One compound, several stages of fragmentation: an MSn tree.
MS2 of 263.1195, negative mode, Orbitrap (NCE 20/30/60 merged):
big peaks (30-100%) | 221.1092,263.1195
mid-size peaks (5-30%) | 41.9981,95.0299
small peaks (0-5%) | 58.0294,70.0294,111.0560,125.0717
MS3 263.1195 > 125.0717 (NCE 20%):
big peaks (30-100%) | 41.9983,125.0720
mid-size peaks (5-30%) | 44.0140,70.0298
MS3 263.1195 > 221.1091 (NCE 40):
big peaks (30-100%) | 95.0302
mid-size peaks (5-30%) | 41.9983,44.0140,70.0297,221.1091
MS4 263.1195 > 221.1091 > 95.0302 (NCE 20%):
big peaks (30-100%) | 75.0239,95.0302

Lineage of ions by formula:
C14H16FN2O2- -(C8H7FO)-> C6H9N2O-
C14H16FN2O2- -(C2H2O)-> C12H14FN2O- -(C6H10N2O)-> C6H4F-
1. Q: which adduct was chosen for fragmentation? [M-H]-
2. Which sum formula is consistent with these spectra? C14H17FN2O2
3. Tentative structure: CC(=O)N1CCC(NC(=O)c2ccc(F)cc2)CC1
